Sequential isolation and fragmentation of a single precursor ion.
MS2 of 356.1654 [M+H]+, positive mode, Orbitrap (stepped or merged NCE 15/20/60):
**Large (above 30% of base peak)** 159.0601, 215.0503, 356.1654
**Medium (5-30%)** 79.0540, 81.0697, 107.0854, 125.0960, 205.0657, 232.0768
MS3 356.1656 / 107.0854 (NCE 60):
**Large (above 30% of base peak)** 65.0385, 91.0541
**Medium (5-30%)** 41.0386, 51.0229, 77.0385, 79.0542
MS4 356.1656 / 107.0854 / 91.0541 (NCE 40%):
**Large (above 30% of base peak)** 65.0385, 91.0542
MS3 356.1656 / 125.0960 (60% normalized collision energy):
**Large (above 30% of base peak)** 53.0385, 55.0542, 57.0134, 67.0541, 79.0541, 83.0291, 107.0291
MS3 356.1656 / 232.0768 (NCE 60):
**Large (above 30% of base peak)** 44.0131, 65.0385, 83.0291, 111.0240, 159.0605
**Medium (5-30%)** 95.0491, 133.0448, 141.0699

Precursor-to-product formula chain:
C21H23FNO3+, minus C13H12FNO3 gives C8H11+, minus CH4 gives C7H7+
C21H23FNO3+, minus C13H10FNO2 gives C8H13O+
C21H23FNO3+, minus C8H12O gives C13H11FNO2+
FORMULA	C21H22FNO3
SMILES	O=C(NC1CCC12CCOCC2)c1cccc(Oc2ccc(F)cc2)c1
